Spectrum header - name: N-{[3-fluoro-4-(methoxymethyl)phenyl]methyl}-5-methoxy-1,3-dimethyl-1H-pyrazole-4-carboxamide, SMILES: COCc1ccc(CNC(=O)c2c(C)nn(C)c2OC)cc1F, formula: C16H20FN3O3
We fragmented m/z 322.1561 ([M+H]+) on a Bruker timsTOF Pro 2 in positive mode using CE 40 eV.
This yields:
153.0660,100; 127.0867,96; 138.0426,27; 123.0606,21; 153.0715,17; 139.0514,9;
109.0459,9; 122.0565,8; 119.0469,8; 138.0718,8; 121.0498,7; 156.0395,7
Collision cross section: 173.8
